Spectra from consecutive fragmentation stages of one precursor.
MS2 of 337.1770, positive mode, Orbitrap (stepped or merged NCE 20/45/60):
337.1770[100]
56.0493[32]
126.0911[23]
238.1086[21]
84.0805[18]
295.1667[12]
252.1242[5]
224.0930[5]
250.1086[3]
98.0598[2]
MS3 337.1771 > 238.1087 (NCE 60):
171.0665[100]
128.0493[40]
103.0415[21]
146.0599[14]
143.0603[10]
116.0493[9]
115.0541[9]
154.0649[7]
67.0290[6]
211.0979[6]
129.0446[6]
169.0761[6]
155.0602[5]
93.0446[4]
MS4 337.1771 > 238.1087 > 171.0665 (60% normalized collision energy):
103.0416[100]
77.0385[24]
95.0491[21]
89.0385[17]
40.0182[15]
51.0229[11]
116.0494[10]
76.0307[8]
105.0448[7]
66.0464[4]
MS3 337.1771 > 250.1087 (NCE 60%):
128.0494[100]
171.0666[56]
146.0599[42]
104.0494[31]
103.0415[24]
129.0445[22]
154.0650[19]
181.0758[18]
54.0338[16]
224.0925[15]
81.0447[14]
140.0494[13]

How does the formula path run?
C18H21N6O+ -(C5H9NO)-> C13H12N5+ -(C4H5N)-> C9H7N4+
C18H21N6O+ -(C4H9NO)-> C14H12N5+
1. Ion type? [M+H]+
2. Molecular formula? C18H20N6O
3. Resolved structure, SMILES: O=C(C)N1CCCN(c2cc(-c3ccccc3)nc3ncnn23)CC1
